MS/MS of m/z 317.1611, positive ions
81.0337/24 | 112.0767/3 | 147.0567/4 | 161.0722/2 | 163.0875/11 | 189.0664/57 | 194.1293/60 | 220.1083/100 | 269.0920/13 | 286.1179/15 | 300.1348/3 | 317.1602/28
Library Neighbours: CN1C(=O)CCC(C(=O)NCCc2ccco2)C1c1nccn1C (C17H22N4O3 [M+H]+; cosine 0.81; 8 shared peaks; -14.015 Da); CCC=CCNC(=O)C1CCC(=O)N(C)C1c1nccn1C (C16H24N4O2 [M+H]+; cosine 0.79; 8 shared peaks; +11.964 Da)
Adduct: [M+H]+
Neutral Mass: 316.1535
Formula: C16H20N4O3
Groups: amide, lactam, furan, pyrazole
Smiles: CN1C(=O)CCC(C(=O)NCc2ccco2)C1c1ccnn1C
Instrument: Bruker timsTOF Pro 2
Collision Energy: 20 eV
Ccs: 175.1
